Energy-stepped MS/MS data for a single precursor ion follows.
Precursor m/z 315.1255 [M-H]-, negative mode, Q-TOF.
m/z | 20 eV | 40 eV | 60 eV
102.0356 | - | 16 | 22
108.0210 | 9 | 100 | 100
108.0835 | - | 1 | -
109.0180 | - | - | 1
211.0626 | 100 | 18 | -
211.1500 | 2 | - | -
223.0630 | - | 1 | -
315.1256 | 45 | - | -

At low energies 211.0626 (C11H7N4O-) dominates the spectrum; 108.0210 (C4H2N3O-) does so at high energies.
- Note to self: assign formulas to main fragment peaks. 211.0626 C11H7N4O-, 108.0210 C4H2N3O-, 102.0356 C7H4N-
- Chemical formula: C19H16N4O
- Which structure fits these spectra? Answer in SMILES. c1(CCn2nccc2NC(=O)c2cccc(C#N)c2)ccccc1
